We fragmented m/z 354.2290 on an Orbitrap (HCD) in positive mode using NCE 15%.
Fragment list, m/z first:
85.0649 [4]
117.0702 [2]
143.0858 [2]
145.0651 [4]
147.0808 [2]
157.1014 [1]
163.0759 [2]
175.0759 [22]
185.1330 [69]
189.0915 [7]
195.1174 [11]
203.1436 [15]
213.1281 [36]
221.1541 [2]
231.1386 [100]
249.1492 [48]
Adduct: [M+NH4]+
Formula: C19H28O5
Np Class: Terpenoids; Sesquiterpenoids
Groups: ester, lactone, alcohol
Smiles: C=C1C(=O)OC2CC(C)=C(C(C)CCCO)C(OC(=O)C(C)C)C12
Name: 6-O-Isobutyrylbritannilactone
